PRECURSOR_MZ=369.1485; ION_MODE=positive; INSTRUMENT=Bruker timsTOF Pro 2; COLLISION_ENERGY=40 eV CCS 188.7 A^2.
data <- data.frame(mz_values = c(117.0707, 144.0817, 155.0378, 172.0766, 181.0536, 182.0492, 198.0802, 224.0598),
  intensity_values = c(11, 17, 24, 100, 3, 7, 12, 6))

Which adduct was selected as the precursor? [M+H]+
Possible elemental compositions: C20H21ClN4O (+2.3 ppm), C14H23ClF2N4O3 (-3.9 ppm), C11H24ClF3N4O4 (-7.0 ppm); 99 CHNOPSFCl formulas within 10 ppm
What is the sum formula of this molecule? C20H21ClN4O
Identify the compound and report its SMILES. Cc1ccc2[nH]c(C(=O)N3CCN(c4ncccc4Cl)CC3)cc2c1C
